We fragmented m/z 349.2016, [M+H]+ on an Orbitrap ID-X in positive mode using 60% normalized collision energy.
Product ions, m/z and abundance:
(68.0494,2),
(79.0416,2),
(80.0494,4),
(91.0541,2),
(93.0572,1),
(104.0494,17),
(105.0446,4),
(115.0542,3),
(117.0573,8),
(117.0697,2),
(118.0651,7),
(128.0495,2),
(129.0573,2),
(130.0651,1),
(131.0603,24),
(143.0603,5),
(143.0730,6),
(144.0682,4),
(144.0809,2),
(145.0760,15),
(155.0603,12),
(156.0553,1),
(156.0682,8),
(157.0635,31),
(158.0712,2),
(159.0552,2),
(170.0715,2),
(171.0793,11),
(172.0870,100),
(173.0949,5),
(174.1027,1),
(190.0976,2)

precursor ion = C21H25N4O+
formula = C21H24N4O
rdbe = 12
smiles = Cn1cc(CNCC2(O)CCCc3ccccc32)c(-c2ccncc2)n1
